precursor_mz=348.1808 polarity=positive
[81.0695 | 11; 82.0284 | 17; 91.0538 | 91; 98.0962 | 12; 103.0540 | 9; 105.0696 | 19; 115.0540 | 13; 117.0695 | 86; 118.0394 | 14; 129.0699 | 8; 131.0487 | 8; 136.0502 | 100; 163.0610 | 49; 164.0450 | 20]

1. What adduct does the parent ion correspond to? [M+H]+
2. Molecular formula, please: C20H21N5O
3. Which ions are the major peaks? 117.0695 C9H9+, 105.0696 C8H9+, 91.0538 C7H7+
4. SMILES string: CC1CCC(c2ccccc2)N(C(=O)c2cccc(-n3cncn3)n2)C1
5. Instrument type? Orbitrap ID-X
6. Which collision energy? NCE 60
